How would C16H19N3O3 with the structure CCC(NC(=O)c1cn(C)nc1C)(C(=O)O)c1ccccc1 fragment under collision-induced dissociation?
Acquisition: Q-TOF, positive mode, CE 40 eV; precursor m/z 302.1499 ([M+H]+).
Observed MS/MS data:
m/z	norm. int.	Ion
82.029	14	C4H4NO+
91.055	3	C7H7+
97.076	12	C5H9N2+
107.050	3	C7H7O+
109.040	2	C5H5N2O+
117.070	3	C9H9+
123.056	100	C6H7N2O+
134.097	5	C9H12N+
140.082	20	C6H10N3O+
Collision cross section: 176.8
